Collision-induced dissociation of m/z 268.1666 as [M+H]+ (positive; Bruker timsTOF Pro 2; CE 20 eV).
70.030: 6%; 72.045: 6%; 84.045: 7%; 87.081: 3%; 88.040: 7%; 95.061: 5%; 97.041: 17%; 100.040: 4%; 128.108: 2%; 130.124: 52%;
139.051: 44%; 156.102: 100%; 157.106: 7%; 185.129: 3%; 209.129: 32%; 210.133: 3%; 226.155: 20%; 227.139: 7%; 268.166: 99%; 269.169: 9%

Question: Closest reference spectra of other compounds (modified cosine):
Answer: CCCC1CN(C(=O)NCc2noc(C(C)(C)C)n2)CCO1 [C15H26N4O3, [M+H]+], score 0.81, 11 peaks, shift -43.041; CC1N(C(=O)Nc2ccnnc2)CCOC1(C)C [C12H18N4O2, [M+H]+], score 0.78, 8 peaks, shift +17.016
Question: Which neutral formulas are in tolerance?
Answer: C11H26NO4P (-2.3 ppm), C13H21N3O3 (+3.9 ppm), C8H22ClN7O (+7.1 ppm); 11 CHNOPSFCl formulas within 10 ppm
Question: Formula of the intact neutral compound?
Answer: C13H21N3O3
Question: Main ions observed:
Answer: 156.102 C8H14NO2+; 139.051 C6H7N2O2+; 130.124 C7H16NO+
Question: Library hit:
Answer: N-[(2-methyl-1,3-oxazol-5-yl)methyl]-2-propylmorpholine-4-carboxamide
Question: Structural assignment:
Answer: CCCC1CN(C(=O)NCc2cnc(C)o2)CCO1
